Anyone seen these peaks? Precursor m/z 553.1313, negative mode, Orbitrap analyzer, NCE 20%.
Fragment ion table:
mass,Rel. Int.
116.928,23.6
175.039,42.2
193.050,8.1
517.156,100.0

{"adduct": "[M+Cl]-", "formula": "C22H30O14", "precursor_ion": "C22H30ClO14-", "fragments": "517.156 C22H29O14-, 193.050 C10H9O4-, 175.039 C10H7O3-", "class": "Hydroxycinnamic acids and derivatives", "np_class": "Shikimates and Phenylpropanoids; Phenylpropanoids (C6-C3); Cinnamic acids and derivatives", "smiles": "COc1cc(C=CC(=O)OC2C(O)C(CO)OC2(CO)OC2OC(CO)C(O)C(O)C2O)ccc1O", "name": "Sibiricose A5", "reported_from": "Polygala tenuifolia, Polygala sibirica, Polygala arillata"}
